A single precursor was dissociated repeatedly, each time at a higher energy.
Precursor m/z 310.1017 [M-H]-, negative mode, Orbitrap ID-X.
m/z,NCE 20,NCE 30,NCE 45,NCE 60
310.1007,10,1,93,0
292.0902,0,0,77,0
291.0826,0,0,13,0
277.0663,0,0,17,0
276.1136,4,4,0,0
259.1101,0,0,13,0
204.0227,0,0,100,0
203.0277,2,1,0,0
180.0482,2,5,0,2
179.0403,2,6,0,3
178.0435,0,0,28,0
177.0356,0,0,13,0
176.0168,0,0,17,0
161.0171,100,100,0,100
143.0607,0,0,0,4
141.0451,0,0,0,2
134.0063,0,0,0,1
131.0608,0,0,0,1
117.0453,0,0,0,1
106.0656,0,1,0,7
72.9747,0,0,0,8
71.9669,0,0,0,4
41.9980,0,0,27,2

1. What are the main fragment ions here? 292.0902 C17H14N3S-, 277.0663 C16H11N3S-, 176.0168 C9H6NOS-, 161.0171 C8H5N2S-, 41.9980 CNO-
2. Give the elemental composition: C17H17N3OS
3. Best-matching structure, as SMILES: Cc1ccc(NC(=O)CSCc2nc3ccccc3[nH]2)cc1
4. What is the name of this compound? 2-[(1H-benzimidazol-2-ylmethyl)sulfanyl]-N-(4-methylphenyl)acetamide
